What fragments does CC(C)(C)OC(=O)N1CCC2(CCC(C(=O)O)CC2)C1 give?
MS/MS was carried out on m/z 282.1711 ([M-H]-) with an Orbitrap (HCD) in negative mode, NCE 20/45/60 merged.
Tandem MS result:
# Ion m/z | intensity % | label
180.1028 | 5 | C10H14NO2-
182.1176 | 86 | 
226.1076 | 11 | C11H16NO4-
282.1711 | 100 | C15H24NO4-
